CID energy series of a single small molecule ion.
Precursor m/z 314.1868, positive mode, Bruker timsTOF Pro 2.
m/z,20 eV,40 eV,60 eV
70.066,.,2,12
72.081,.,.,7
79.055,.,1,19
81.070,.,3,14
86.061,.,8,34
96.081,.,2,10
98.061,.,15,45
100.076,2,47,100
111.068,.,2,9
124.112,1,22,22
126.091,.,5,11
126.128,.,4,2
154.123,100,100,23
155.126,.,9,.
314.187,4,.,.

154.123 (C9H16NO+) is most intense at low collision energy but is overtaken by 100.076 (C5H10NO+) at high collision energy.
- Precursor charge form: [M+H]+
- Assign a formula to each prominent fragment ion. 154.123 C9H16NO+, 126.091 C7H12NO+, 124.112 C8H14N+, 100.076 C5H10NO+, 98.061 C5H8NO+, 86.061 C4H8NO+, 81.070 C6H9+, 79.055 C6H7+
- Formula: C18H23N3O2
- Tentative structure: c1ccc(-c2noc(CCN3CCOCC3CC3CC3)n2)cc1
